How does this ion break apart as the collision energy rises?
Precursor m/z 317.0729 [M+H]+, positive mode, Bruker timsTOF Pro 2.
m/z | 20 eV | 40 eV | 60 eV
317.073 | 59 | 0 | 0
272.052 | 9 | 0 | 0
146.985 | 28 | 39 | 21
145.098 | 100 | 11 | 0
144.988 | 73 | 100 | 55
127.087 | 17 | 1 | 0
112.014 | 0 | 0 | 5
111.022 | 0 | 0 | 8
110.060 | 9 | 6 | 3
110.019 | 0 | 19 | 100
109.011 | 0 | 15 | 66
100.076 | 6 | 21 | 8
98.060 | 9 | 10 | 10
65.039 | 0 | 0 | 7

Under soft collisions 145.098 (C6H13N2O2+) leads; under hard collisions 110.019 (C6H6S+) leads.
1. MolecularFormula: C13H17ClN2O3S
2. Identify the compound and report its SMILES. CC(C(=O)N1CCC(O)(C(N)=O)CC1)c1ccc(Cl)s1
